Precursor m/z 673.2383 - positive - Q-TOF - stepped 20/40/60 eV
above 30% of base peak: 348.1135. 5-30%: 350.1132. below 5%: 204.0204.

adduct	[2M+Na]+
formula	C18H19N3OS
smiles	Cc1ccccc1C(NC(=O)Cc1cn2ccsc2n1)C1CC1
name	N-[cyclopropyl(2-methylphenyl)methyl]-2-{imidazo[2,1-b][1,3]thiazol-6-yl}acetamide
